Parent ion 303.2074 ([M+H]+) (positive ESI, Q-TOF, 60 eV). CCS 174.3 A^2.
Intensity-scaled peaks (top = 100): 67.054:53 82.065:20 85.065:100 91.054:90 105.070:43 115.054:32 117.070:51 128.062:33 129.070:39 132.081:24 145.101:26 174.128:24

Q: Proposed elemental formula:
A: C18H26N2O2
Q: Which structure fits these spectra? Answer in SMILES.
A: NCC1(c2ccccc2)CCN(C(=O)C2CCCCO2)CC1
